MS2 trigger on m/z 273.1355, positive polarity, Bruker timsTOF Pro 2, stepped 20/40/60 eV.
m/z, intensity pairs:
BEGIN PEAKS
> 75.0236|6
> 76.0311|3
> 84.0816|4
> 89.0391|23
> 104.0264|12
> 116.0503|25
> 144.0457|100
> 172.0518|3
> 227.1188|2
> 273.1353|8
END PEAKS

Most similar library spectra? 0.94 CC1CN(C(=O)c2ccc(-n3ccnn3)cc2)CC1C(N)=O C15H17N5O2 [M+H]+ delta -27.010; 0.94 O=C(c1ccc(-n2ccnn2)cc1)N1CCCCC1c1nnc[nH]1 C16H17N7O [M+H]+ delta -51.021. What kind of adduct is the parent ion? [M+H]+. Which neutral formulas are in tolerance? C14H16N4O2 (+3.3 ppm), C9H22FN2O4P (-7.0 ppm), C11H20N4O2S (-9.1 ppm); 19 CHNOPSFCl formulas within 10 ppm. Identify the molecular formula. C14H16N4O2. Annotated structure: O=C(c1ccc(-n2ccnn2)cc1)N1CCCC1CO.
